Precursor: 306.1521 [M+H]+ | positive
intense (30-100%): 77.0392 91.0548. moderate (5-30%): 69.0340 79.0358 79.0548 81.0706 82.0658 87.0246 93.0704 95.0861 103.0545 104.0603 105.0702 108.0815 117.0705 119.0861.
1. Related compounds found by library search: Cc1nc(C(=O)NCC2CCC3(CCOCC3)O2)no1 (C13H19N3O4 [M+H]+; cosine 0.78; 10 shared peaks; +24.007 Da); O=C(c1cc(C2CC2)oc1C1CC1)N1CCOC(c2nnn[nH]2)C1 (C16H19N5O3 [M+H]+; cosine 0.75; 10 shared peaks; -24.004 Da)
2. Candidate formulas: C10H23N7S2 (-2.7 ppm), C14H21F2NO4 (+3.1 ppm), C10H20FN7OS (+4.6 ppm), C14H25Cl2N3 (+7.4 ppm), C15H22F3NS (+7.6 ppm); 23 CHNOPSFCl formulas within 10 ppm
3. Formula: C14H21F2NO4
4. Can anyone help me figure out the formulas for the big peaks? 93.0704 C7H9+; 91.0548 C4H8FO+; 87.0246 C4H4FO+; 79.0548 C6H7+; 79.0358 C3H5F2+
5. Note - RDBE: 4
6. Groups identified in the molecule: carboxylic acid, amide, piperidine
7. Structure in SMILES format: CCC(F)(F)C(=O)N1CCC(C2CCC(C(=O)O)O2)CC1
8. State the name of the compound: (2R,5S)-5-[1-(2,2-difluorobutanoyl)piperidin-4-yl]oxolane-2-carboxylic acid
9. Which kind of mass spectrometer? Bruker timsTOF Pro 2
10. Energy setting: 60 eV
11. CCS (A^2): 161.4
